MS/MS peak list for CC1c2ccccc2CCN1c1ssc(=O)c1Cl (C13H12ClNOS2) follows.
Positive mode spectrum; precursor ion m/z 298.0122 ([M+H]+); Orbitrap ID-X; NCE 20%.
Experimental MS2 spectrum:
<5%: 91.054 [C7H7+], 132.081 [C9H10N+], 152.923 [C3H2ClOS2+], 252.966, 280.002 [C13H11ClNS2+]. 5-30%: 146.096 [C10H12N+]. >30%: 131.085 [C10H11+], 264.025, 298.013 [C13H13ClNOS2+].
